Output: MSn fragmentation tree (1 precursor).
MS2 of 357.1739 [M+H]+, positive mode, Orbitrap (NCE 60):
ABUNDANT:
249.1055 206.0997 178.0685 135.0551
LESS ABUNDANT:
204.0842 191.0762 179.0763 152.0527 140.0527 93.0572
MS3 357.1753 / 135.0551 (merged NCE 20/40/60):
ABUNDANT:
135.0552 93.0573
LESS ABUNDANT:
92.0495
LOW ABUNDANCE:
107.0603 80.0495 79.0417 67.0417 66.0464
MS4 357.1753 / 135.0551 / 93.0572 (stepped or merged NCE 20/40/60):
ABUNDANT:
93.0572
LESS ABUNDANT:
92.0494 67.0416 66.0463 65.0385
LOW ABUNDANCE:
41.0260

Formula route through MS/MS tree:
C19H25N4OS+, minus C12H18N2S gives C7H7N2O+, minus CNO gives C6H7N+
FORMULA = C19H24N4OS
SMILES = O=C(NCc1ccncc1)N1CCC(c2nc3c(s2)CCCC3)CC1
